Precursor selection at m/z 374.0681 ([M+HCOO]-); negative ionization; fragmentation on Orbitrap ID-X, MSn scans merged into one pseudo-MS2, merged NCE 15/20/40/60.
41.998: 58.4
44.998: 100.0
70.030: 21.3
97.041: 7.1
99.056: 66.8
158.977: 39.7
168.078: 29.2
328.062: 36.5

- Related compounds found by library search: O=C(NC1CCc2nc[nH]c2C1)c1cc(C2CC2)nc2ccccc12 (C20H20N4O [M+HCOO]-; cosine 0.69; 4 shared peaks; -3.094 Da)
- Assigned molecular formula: C14H17Cl2N3O2
- Composition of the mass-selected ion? C15H18Cl2N3O4-
- Structure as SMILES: N1(C(=O)NC(C)Cc2ccc(Cl)cc2Cl)CCNC(=O)C1
